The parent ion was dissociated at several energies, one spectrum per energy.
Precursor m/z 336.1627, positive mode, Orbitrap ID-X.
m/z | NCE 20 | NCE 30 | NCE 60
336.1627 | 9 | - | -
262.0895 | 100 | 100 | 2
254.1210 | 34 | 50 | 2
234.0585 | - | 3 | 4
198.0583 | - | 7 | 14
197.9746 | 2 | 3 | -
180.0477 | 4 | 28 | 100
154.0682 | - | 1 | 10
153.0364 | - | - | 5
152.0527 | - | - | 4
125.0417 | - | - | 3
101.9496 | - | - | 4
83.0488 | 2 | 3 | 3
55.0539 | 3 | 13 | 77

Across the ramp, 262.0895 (C14H16NO2S+) is the base peak at the low end and 180.0477 (C9H10NOS+) at the high end.
{"adduct": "[M+H]+", "fragments": "262.0895 C14H16NO2S+; 254.1210 C13H20NO2S+; 198.0583 C9H12NO2S+; 180.0477 C9H10NOS+; 154.0682 C8H12NS+; 55.0539 C4H7+", "formula": "C18H25NO3S", "smiles": "CCCCOC(=O)c1c(NC(=O)C2CCC2)sc2c1CCCC2"}
